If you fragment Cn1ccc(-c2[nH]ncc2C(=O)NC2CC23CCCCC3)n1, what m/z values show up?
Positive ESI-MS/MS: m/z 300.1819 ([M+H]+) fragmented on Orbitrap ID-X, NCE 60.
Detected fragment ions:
175.0615/1.00,119.0601/0.13,148.0504/0.12,120.0554/0.10,92.0492/0.09,67.0539/0.06,65.0383/0.04,108.0553/0.02
